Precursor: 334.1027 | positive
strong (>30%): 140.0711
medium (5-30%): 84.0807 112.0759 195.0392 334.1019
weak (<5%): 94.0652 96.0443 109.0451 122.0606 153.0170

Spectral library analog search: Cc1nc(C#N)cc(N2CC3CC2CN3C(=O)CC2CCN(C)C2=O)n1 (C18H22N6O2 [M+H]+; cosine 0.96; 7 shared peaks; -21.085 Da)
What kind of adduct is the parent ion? [M+H]+
What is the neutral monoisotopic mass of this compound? 333.0947
Neutral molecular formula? C16H16FN3O2S
Elemental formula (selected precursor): C16H17FN3O2S+
The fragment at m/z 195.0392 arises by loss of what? C7H9NO2
List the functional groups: amide; lactam; benzene ring; thiazole; aryl fluoride
Annotation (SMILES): CN1CCC(C(=O)Nc2ncc(-c3cccc(F)c3)s2)CC1=O
MS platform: Bruker timsTOF Pro 2
Collision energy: stepped 20/40/60 eV
CCS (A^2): 176.9
